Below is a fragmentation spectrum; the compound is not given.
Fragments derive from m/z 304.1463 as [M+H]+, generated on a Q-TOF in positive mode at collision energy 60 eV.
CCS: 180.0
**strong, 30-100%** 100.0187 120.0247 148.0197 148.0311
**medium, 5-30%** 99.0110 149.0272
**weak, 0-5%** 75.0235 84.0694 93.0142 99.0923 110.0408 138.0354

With [M+H]+ as the ion type, we get M = 304.1463 - 1.0073 = 303.1390.
With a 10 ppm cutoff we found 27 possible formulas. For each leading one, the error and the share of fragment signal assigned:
C16H18FN3O2 +2.4 ppm, 100%
C19H17N3O +6.1 ppm, 66%
C9H15F2N9O +7.5 ppm, 75%
Fragment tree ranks C16H18FN3O2 first (+2.4 ppm, RDBE 9).
Here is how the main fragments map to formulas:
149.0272 C8H4FNO+, loss of C8H15N2O
148.0197 C8H3FNO+, loss of C8H16N2O
138.0354 C7H5FNO+, loss of C9H14N2O
120.0247 C7H3FN+, loss of C9H16N2O2
93.0142 C6H2F+, loss of C10H17N3O2
Rough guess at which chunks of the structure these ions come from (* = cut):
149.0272 *C(=O)c1ccc(F)c(C#N)c1
148.0197 *C(=O)c1ccc(F)c(C#N)c1
120.0247 *c1ccc(F)c(C#N)c1
93.0142 *c1ccc(F)c(*)c1
Taken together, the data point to 2-fluoro-5-[4-(oxolan-3-yl)piperazine-1-carbonyl]benzonitrile (C16H18FN3O2; N#Cc1cc(C(=O)N2CCN(C3CCOC3)CC2)ccc1F).
